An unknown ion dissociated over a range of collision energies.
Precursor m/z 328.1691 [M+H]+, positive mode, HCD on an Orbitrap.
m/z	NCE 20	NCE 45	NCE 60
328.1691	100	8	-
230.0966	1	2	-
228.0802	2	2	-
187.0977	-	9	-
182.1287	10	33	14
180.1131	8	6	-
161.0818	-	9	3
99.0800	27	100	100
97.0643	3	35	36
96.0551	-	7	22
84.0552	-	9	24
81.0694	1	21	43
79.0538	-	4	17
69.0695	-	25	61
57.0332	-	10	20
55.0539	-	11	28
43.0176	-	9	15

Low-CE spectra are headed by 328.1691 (C15H26N3O3S+); high-CE spectra are headed by 99.0800 (C6H11O+).
Fragments	182.1287 C9H16N3O+, 99.0800 C6H11O+, 97.0643 C6H9O+, 96.0551 C4H6N3+, 84.0552 C3H6N3+, 81.0694 C6H9+, 79.0538 C6H7+, 69.0695 C5H9+
Formula	C15H25N3O3S
Smiles	O=S(=O)(Nc1cnn(CC2CCOCC2)c1)C1CCCCC1
